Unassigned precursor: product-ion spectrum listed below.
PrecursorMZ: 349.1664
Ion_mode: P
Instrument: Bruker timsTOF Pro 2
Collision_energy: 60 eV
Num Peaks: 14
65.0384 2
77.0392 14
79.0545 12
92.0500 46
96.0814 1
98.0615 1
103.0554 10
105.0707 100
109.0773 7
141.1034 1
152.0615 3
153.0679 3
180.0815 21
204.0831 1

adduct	[M+H]+
neutral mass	348.1586
fragments	180.0815 C13H10N+, 105.0707 C8H9+, 92.0500 C6H6N+, 79.0545 C6H7+, 77.0392 C6H5+
diagnostic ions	77.0392 = phenyl
formula	C20H20N4O2
rdbe	13
groups	urea, benzene ring, pyridine
smiles	Cc1ccc(Cn2cccc(NC(=O)NCc3ccccn3)c2=O)cc1
name	3-{1-[(4-methylphenyl)methyl]-2-oxo-1,2-dihydropyridin-3-yl}-1-[(pyridin-2-yl)methyl]urea
